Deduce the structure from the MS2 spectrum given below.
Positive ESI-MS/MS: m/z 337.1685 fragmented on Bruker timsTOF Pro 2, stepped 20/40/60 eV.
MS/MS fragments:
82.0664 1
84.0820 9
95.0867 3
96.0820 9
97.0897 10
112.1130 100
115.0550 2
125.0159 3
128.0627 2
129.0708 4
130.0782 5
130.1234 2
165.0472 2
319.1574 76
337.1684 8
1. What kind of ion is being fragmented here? [M+H]+
2. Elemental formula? C18H25ClN2O2
3. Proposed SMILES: CC(C)(O)C1CCCN1C(=O)NC1CC(c2ccccc2Cl)C1
4. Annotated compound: 2-(2-hydroxypropan-2-yl)-N-[(1r,3r)-3-(2-chlorophenyl)cyclobutyl]pyrrolidine-1-carboxamide
